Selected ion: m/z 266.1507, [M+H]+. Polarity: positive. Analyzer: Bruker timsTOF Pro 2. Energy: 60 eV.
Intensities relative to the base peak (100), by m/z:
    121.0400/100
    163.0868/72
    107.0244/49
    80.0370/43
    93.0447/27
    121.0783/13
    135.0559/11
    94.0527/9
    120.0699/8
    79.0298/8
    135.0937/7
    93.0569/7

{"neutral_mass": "265.1426", "precursor_ion": "C13H20N3O3+", "fragments": "163.0868 C9H11N2O+, 121.0400 C6H5N2O+, 107.0244 C5H3N2O+, 93.0447 C5H5N2+, 80.0370 C4H4N2+", "formula": "C13H19N3O3", "rdbe": "6", "groups": "ester; amide; methoxy; imidazole", "smiles": "C(=O)(CCNC(=O)c1cn2c(n1)CCC(C)C2)OC", "name": "methyl 3-({6-methyl-5H,6H,7H,8H-imidazo[1,2-a]pyridin-2-yl}formamido)propanoate"}
